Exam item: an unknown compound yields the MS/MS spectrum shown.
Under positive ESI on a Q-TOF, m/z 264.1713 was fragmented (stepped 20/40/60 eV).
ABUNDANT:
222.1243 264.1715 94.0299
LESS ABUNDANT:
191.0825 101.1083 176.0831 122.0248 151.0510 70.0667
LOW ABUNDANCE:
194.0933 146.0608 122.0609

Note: [M+H]+ assumed; M = 264.1713 - 1.0073 = 263.1640 Da.
Entry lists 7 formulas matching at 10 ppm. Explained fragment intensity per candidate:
C7H21N9S -0.1 ppm, 68%
C14H21N3O2 +2.5 ppm, 97%
C9H22ClN7 +5.7 ppm, 91%
We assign C14H21N3O2, which fits the MS/MS peaks best (+2.5 ppm; RDBE = 6).
Identify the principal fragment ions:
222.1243 C11H16N3O2+, loss of propene (C3H6)
194.0933 C9H12N3O2+, loss of C5H10
191.0825 C10H11N2O2+, loss of C4H11N
176.0831 C9H10N3O+, loss of C5H12O
151.0510 C7H7N2O2+, loss of C7H15N
122.0248 C6H4NO2+, loss of C8H18N2
101.1083 C5H13N2+, loss of C9H9NO2
94.0299 C5H4NO+, loss of C9H18N2O
70.0667 C4H8N+, loss of C10H14N2O2; pyrrolinium (proline/pyrrolidine immonium)
Possible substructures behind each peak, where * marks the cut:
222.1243 *Oc1cccnc1C(=O)N(C)C1CCNC1
191.0825 *N(C)C(=O)c1ncccc1OC(C)C
151.0510 *Oc1cccnc1C(=O)N(*)C
122.0248 *Oc1cccnc1C(*)=O
Structure: CC(C)Oc1cccnc1C(=O)N(C)C1CCNC1 (C14H21N3O2).
